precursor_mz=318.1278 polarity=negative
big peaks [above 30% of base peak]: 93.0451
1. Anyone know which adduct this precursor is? [M-H]-
2. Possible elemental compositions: C16H21N3O2S (-1.2 ppm), C10H20F3N3O5 (-1.3 ppm), C14H15F2N7 (-2.0 ppm), C13H19F2N3O4 (+2.2 ppm), C9H21N9S2 (-3.3 ppm); 23 CHNOPSFCl formulas within 5 ppm
3. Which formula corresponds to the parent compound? C16H21N3O2S
4. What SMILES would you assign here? Cc1cc(C)c(C)c(S(=O)(=O)N2CCc3nc[nH]c3C2)c1C
5. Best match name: 5-(2,3,5,6-TETRAMETHYLBENZENESULFONYL)-1H,4H,5H,6H,7H-IMIDAZO[4,5-C]PYRIDINE
6. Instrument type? Orbitrap ID-X
7. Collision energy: 60% (normalized)
